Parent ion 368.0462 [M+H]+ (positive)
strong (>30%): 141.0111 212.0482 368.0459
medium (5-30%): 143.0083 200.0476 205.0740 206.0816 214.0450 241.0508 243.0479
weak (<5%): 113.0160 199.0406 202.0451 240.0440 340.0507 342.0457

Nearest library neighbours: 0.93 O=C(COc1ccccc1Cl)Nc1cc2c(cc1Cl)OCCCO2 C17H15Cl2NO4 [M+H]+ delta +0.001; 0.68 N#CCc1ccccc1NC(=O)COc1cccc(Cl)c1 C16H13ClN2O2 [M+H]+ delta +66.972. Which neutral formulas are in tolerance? C17H15Cl2NO4 (+3.0 ppm), C13H11ClFN7OS (-7.9 ppm), C15H15Cl2N5S (-9.8 ppm); 150 CHNOPSFCl formulas within 10 ppm. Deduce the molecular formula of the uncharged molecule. C17H15Cl2NO4. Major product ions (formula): 212.0482 C10H11ClNO2+, 206.0816 C11H12NO3+, 205.0740 C11H11NO3+, 200.0476 C9H11ClNO2+, 141.0111 C7H6ClO+. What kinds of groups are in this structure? amide; benzene ring; aryl chloride. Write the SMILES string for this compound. O=C(COc1ccc(Cl)cc1)Nc1cc2c(cc1Cl)OCCCO2. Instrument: Bruker timsTOF Pro 2. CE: 20 eV. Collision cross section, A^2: 188.2.
